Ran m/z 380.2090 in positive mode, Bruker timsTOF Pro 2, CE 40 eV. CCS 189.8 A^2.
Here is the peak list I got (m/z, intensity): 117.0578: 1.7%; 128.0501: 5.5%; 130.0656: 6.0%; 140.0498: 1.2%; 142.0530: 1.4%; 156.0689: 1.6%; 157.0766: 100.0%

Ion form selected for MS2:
[M+H]+
Which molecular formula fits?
C21H25N5O2
Suggested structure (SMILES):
CC(C(=O)Nc1ccnn1Cc1cnn(-c2ccccc2)c1)C1CCOCC1
